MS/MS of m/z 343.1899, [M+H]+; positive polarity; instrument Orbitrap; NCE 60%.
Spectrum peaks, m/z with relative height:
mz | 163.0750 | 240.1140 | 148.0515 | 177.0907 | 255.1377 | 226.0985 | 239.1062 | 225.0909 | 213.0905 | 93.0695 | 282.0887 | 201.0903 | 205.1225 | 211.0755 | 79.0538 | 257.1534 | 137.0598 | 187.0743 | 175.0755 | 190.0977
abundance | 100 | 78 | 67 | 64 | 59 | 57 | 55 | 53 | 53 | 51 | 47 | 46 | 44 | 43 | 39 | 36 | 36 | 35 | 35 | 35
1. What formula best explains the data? C21H26O4
2. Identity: Neotriptophenolide
3. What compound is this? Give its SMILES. CC(C)c1cc(O)c2c(c1OC)CCC1C3=C(CCC21C)C(=O)OC3
